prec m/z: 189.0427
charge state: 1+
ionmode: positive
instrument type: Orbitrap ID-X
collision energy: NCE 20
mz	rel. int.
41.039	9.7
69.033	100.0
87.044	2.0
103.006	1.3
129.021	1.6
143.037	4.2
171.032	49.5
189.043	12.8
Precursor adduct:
[M+H]+
Possible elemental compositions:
C7H9ClN2O2 (+0.9 ppm), C6H9N2O3P (+1.8 ppm), C5H5FN4O3 (+4.5 ppm)
Formula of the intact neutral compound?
C7H9ClN2O2
Precursor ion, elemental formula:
C7H10ClN2O2+
Molecular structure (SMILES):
O=C(O)C(C)Cn1cc(Cl)cn1
